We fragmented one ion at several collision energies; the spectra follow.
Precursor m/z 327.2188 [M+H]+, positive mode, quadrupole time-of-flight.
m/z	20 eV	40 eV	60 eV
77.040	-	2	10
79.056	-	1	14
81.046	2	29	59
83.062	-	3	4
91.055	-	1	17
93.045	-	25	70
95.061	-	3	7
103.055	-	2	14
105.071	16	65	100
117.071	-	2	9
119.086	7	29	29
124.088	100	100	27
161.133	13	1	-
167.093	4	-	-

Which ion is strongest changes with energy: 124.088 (C6H10N3+) at the low end, 105.071 (C8H9+) at the high end.
{"fragments": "161.133 C12H17+; 124.088 C6H10N3+; 105.071 C8H9+; 103.055 C8H7+; 93.045 C5H5N2+; 91.055 C7H7+; 81.046 C4H5N2+; 79.056 C6H7+", "formula": "C19H26N4O", "smiles": "Cc1ccccc1C(NC(=O)N(C)Cc1cnccn1)C(C)(C)C"}
